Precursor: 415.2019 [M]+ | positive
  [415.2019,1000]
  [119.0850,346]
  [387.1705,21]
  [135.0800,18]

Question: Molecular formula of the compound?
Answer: C26H27N2O3+
Question: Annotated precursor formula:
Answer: C26H27N2O3+
Question: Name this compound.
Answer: tetramethylrhodamine ethyl ester(1+)
Question: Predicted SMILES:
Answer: CCOC(=O)c1ccccc1-c1c2ccc(=[N+](C)C)cc-2oc2cc(N(C)C)ccc12
Question: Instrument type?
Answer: Orbitrap ID-X
Question: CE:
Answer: NCE 20%
